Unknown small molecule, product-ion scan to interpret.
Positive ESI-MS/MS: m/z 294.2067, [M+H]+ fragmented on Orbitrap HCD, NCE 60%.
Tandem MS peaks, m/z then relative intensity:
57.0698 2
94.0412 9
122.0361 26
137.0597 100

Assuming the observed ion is [M+H]+, M is 294.2067 - 1.0073 = 293.1994 Da.
6 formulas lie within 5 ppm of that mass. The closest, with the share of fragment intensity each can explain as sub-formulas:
C17H27NO3 +1.1 ppm, 100%
C10H27N7OS -1.2 ppm, 2%
C15H29F2NS +1.9 ppm, 2%
C12H28ClN5O +4.0 ppm, 93%
C11H28N5O2P +4.6 ppm, 28%
Chosen: C17H27NO3. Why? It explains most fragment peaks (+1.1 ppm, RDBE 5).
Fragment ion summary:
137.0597 C8H9O2+, loss of C9H19NO
122.0361 C7H6O2+, loss of C10H22NO
94.0412 C6H6O+, loss of C11H22NO2
The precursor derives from Nonivamide (C17H27NO3), SMILES CCCCCCCCC(=O)NCc1ccc(O)c(OC)c1.
Class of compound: Methoxyphenols
Best-known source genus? Capsicum
